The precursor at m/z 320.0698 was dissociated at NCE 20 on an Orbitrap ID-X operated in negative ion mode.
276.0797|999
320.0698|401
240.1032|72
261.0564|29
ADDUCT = [M-H]-
NEUTRAL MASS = 321.0768
CANDIDATE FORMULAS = C16H16ClNO4 (+0.9 ppm), C20H10F3N (+1.7 ppm), C11H19ClF3NO2S (-2.0 ppm), C8H14F3N3O7 (-4.1 ppm); 33 CHNOPSFCl formulas within 5 ppm
FORMULA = C16H16ClNO4
FRAGMENTS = 276.0797 C15H15ClNO2-; 240.1032 C15H14NO2-
NEUTRAL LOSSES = CO2 (carbon dioxide) to 276.0797
RDBE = 9
NAME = 4-Chloro-2-(4-(ethoxycarbonyl)-1,5-dimethyl-1H-pyrrol-2-yl)benzoic acid
SMILES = c1(Cl)ccc(C(=O)O)c(-c2cc(C(=O)OCC)c(C)n2C)c1
